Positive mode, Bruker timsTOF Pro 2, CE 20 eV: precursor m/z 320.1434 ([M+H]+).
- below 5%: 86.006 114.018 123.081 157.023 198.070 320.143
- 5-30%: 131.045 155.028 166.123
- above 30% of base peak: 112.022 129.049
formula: C16H21N3O2S
smiles: Cc1cc(C)cc(OCCNC(=O)NC(C)c2nccs2)c1
